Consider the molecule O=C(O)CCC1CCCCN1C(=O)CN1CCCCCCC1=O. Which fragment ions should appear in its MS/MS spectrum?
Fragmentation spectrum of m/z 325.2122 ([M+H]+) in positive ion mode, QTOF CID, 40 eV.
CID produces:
83.0855:2 96.0808:3 112.1126:43 140.1077:100 158.1186:6 168.1026:22
